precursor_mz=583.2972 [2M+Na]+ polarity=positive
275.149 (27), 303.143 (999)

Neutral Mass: 280.1535
Formula: C13H20N4O3
Instrument: Bruker timsTOF Pro 2
Collision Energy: stepped 20/40/60 eV
Ccs: 242.9
